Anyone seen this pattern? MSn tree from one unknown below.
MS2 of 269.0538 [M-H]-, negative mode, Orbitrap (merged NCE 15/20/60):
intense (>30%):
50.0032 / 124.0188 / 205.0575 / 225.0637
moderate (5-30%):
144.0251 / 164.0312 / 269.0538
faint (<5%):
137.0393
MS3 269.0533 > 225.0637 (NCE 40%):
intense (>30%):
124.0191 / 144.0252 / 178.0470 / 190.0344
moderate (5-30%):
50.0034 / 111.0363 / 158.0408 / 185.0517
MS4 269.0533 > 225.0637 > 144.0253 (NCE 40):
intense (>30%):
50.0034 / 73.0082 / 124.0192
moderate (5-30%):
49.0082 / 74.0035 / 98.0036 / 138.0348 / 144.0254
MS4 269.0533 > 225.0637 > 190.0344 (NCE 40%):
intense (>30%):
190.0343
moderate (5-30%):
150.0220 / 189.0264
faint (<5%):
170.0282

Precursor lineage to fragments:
C12H8F3N2O2- -(CO2)-> C11H8F3N2- -(CH4F)-> C10H4F2N2-
1. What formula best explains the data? C12H9F3N2O2
2. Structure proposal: Cc1nn(-c2cccc(F)c2)c(C(F)F)c1C(=O)O
3. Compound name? 5-(difluoromethyl)-1-(3-fluorophenyl)-3-methyl-1H-pyrazole-4-carboxylic acid
